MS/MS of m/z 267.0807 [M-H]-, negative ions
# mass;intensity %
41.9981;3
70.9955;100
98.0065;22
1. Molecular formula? C12H16N2O3S
2. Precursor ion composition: C12H15N2O3S-
3. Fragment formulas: 98.0065 C4H4NS-, 41.9981 CNO-
4. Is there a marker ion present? 41.9981 = cyanate
5. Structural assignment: Cc1ncsc1C(=O)N1CCC(CC(=O)O)CC1
6. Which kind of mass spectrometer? Orbitrap ID-X
7. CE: NCE 60
